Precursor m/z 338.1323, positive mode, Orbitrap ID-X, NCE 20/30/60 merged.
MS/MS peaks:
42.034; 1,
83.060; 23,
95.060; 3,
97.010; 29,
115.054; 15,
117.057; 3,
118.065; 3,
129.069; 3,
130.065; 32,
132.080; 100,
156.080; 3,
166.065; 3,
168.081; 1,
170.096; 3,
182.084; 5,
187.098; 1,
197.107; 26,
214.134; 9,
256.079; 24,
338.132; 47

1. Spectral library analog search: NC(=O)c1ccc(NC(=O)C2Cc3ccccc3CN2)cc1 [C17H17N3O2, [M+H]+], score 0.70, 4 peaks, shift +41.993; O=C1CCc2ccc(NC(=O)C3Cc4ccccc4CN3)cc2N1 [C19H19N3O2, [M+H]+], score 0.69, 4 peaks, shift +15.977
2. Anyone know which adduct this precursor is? [M+H]+
3. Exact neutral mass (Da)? 337.1249
4. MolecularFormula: C19H19N3OS
5. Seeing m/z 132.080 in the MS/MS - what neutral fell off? C10H10N2OS
6. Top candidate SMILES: Cn1cc(C2CN(C(=O)Cc3cccs3)Cc3ccccc32)cn1
